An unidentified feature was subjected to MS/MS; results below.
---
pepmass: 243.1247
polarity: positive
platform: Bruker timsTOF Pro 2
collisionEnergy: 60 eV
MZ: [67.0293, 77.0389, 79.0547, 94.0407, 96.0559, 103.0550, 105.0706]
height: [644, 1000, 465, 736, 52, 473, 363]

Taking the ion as [M+H]+, the neutral mass is 243.1247 - 1.0073 = 242.1174 Da.
Even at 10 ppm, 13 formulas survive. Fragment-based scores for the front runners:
C10H15FN4O2 -2.0 ppm, 100%
C13H14N4O +2.7 ppm, 100%
C11H19N2O2P -4.1 ppm, 100%
C12H19ClN2O -4.8 ppm, 87%
Parsimony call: C13H14N4O (+2.7 ppm, RDBE 9) beats C10H15FN4O2, which covers the fragments equally but needs more heteroatom kinds.
Breaking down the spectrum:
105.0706 C8H9+, loss of C5H6N4O
103.0550 C8H7+, loss of C5H8N4O
94.0407 C4H4N3+, loss of C9H11NO
79.0547 C6H7+, loss of C7H8N4O
77.0389 C6H5+, loss of C7H10N4O; phenyl
Annotated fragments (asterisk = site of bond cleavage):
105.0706 *CCc1ccccc1
103.0550 *CCc1ccccc1
94.0407 *c1nccnc1N
79.0547 *c1ccccc1
So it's Nc1nccnc1C(=O)NCCc1ccccc1, which fits C13H14N4O.
